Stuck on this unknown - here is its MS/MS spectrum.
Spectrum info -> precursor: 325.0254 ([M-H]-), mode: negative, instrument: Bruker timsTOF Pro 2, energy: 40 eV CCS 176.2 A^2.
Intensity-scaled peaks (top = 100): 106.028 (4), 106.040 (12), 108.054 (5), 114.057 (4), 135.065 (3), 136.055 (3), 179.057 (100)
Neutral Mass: 326.0337
Precursor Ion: C13H11Cl2N4O2-
Fragments: 108.054 C5H6N3-; 106.040 C5H4N3-
Formula: C13H12Cl2N4O2
Rdbe: 9
Smiles: O=C(NC1CCOC1c1ncn[nH]1)c1ccc(Cl)cc1Cl
